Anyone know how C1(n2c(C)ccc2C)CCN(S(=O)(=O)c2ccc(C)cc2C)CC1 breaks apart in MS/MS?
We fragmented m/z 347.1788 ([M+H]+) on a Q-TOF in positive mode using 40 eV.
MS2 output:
77.0395,0.03 79.0550,0.05 80.0501,0.02 82.0659,0.06 96.0816,0.12 103.0545,0.03 105.0703,1.00 122.0971,0.08 133.0759,0.03 136.1131,0.02 169.0323,0.30 198.0583,0.04
